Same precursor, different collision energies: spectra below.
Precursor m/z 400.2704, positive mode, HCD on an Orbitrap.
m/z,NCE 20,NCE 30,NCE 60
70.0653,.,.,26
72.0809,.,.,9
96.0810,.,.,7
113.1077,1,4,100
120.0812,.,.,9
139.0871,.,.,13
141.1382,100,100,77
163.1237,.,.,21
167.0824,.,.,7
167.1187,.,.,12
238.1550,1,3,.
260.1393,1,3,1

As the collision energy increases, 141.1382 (C8H17N2+) gives way to 113.1077 (C6H13N2+) as the dominant ion.
Q: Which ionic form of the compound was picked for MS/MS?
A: [M+H]+
Q: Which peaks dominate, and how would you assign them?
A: 167.1187 C9H15N2O+; 163.1237 C10H15N2+; 141.1382 C8H17N2+; 139.0871 C7H11N2O+; 113.1077 C6H13N2+; 70.0653 C4H8N+
Q: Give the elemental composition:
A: C22H33N5O2
Q: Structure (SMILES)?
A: O=C(CCNC(=O)N1CCC(N2CCCC2)C1)N1CCN(c2ccccc2)CC1
